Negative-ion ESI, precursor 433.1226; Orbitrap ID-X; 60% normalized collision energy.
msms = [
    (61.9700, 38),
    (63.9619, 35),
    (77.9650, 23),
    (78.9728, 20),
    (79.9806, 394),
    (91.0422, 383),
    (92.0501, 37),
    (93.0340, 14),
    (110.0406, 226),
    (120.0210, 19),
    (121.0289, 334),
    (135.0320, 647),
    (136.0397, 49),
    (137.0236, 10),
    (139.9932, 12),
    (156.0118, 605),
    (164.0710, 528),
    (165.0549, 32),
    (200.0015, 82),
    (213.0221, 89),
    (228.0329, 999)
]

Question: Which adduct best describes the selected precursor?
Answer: [M-H]-
Question: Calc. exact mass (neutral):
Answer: 434.1312
Question: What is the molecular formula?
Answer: C21H23FN2O5S
Question: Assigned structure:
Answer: CCOC(=O)c1cccc(S(=O)(=O)N2CCC(C(=O)Nc3ccc(F)cc3)CC2)c1
